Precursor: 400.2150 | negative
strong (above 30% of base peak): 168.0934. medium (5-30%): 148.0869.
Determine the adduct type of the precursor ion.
[M-H]-
Candidate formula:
C21H28FN5O2
Structure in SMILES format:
COc1cccc(NC(=O)N2CCCC(N(C)c3ncnc(C(C)C)c3F)C2)c1
MS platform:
Orbitrap ID-X
Collision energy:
NCE 60
